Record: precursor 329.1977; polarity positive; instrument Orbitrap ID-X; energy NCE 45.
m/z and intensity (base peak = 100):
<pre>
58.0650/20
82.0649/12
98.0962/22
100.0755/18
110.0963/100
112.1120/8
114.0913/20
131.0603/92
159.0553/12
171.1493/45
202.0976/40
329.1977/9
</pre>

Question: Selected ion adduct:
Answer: [M+H]+
Question: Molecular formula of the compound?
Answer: C18H24N4O2
Question: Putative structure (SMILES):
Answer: CCN1CCC2OCCN(C(=O)Cc3ccc4cn[nH]c4c3)C2C1
